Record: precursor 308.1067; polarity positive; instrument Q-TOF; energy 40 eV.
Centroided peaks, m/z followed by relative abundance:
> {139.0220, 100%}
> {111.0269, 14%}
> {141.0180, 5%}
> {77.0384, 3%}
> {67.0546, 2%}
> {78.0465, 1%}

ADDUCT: [M+H]+
NEUTRAL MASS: 307.0991
PRECURSOR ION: C14H18N3O3S+
FORMULA: C14H17N3O3S
SMILES: Cc1noc(C2CC(O)CN2C(=O)c2cc(C)sc2C)n1
